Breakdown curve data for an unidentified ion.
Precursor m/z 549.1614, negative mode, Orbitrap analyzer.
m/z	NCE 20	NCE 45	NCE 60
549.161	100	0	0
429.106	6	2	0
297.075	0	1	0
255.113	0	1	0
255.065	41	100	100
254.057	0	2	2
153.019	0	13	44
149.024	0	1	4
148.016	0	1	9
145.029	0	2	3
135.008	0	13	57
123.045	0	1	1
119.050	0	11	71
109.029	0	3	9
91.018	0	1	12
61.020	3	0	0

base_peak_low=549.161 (C26H29O13-); base_peak_high=255.065 (C15H11O4-)
1. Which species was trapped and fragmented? [M-H]-
2. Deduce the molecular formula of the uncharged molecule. C26H30O13
3. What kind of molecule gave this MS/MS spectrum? Phenylpropanoids and polyketides / Flavonoids
4. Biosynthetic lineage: Shikimates and Phenylpropanoids; Flavonoids; Chalcones
5. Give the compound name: Licraside
6. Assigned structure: O=C(C=Cc1ccc(O)cc1)c1ccc(OC2OC(CO)C(O)C(O)C2OC2OCC(O)(CO)C2O)cc1O
7. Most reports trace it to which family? Fabaceae
